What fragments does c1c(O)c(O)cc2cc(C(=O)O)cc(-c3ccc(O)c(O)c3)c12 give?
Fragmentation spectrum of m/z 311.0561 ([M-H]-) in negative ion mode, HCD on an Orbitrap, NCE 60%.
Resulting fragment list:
165.0709:11
193.0654:30
196.0525:11
197.0603:13
209.0602:15
211.0759:29
220.0523:16 C15H8O2-
221.0601:17 C15H9O2-
237.0549:13 C15H9O3-
238.0628:22 C15H10O3-
239.0705:20 C15H11O3-
249.0547:11 C16H9O3-
250.0624:12 C16H10O3-
265.0494:32 C16H9O4-
266.0572:22 C16H10O4-
267.0650:100 C16H11O4-
